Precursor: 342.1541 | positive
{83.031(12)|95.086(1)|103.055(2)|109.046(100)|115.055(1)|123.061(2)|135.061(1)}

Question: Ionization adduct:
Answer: [M+H]+
Question: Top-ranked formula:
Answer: C17H24FNO3S
Question: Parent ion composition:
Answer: C17H25FNO3S+
Question: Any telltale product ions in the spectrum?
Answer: 109.046 = fluorobenzyl
Question: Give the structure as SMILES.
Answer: CCS(=O)(=O)CC(=O)NCC1(c2ccc(F)cc2)CCCCC1
Question: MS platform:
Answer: Bruker timsTOF Pro 2
Question: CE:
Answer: 60 eV
Question: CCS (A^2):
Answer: 179.3
